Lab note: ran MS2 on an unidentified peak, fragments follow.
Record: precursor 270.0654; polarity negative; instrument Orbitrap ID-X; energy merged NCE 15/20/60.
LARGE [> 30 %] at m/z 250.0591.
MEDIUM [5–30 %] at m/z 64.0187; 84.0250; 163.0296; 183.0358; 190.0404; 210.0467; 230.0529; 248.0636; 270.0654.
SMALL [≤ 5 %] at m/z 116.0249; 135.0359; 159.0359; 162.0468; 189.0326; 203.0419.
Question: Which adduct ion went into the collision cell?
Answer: [M-H]-
Question: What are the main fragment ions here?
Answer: 250.0591 C12H7F3N3-; 230.0529 C12H6F2N3-; 210.0467 C12H5FN3-; 183.0358 C11H4FN2-; 163.0296 C11H3N2-; 162.0468 C8H5FN3-; 84.0250 C4H3FN-
Question: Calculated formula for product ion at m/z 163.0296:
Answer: C11H3N2-
Question: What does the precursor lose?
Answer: FH (hydrogen fluoride) to 250.0591
Question: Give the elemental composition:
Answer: C12H9F4N3
Question: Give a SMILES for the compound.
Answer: Fc1ccc2ncnc(NC3CC3C(F)(F)F)c2c1
